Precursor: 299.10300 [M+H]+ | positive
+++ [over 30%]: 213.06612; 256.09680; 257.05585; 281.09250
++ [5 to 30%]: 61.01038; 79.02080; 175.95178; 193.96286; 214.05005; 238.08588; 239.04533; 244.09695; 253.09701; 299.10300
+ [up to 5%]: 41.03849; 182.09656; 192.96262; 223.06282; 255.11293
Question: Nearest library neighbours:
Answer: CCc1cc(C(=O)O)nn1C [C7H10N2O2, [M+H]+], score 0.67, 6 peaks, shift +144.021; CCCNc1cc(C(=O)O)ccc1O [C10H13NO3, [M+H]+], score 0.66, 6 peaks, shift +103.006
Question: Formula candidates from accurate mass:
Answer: C16H20ClFS (-0.3 ppm), C16H14N2O4 (+1.2 ppm), C10H20Cl2N4O2 (-2.0 ppm), C17H10N6 (-3.3 ppm); 22 CHNOPSFCl formulas within 5 ppm
Question: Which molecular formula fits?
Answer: C16H14N2O4
Question: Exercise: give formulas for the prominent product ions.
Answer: 281.09250 C16H13N2O3+; 257.05585 C13H9N2O4+; 256.09680 C15H14NO3+; 253.09701 C15H13N2O2+; 239.04533 C13H7N2O3+; 238.08588 C15H12NO2+; 214.05005 C12H8NO3+; 213.06612 C12H9N2O2+
Question: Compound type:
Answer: Benzopyrans / 1-benzopyrans
Question: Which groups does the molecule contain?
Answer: carboxylic acid, benzene ring, pyridine
Question: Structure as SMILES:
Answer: n1c(N)c(C(=O)O)cc2c(=O)c3cc(C(C)C)ccc3oc12
Question: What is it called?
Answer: amlexanox
Question: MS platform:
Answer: Orbitrap ID-X
Question: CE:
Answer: NCE 45%
